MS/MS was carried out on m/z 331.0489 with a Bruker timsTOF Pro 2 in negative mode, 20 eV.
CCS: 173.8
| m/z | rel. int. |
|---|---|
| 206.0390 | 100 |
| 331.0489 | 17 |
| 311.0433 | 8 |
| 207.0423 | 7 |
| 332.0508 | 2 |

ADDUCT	[M-H]-
CANDIDATE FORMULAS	C15H13N2O5P (-0.1 ppm), C15H13FN4S2 (-1.2 ppm), C12H11F3N4O2S (+2.1 ppm), C13H12F3N2O3P (+7.3 ppm); 98 CHNOPSFCl formulas within 10 ppm
FORMULA	C12H11F3N4O2S
SMILES	COc1cccc(-c2nsc(NC(=O)NCC(F)(F)F)n2)c1
